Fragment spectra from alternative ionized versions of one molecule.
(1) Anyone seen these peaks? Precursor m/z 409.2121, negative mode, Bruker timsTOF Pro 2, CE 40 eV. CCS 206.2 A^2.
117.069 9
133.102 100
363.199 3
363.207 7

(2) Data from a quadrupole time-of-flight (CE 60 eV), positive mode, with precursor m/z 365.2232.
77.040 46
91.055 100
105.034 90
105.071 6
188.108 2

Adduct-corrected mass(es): 364.2139 from 409.2121 as [M+HCOO]-; 364.2159 from 365.2232 as [M+H]+.
1. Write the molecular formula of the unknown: C23H28N2O2
2. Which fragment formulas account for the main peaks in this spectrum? from the [M+HCOO]- precursor, 363.207 C23H27N2O2-; 133.102 C10H13-; 117.069 C9H9-
3. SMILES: CC(C)C(C(=O)NC1CCN(C(=O)c2ccccc2)CC1)c1ccccc1
